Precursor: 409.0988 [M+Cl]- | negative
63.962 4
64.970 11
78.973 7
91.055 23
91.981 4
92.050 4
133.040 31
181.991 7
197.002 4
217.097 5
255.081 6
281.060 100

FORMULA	C19H22N2O4S
FRAGMENTS	281.060 C12H13N2O4S-; 181.991 C7H4NO3S-; 91.055 C7H7-; 78.973 HNO2S-; 64.970 HO2S-
GROUPS	amide; sulfonamide; benzene ring
SMILES	O=C(Cc1ccccc1)Nc1ccc(S(=O)(=O)NCC2CCCO2)cc1
INSTRUMENT	Orbitrap ID-X
COLLISION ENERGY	NCE 60
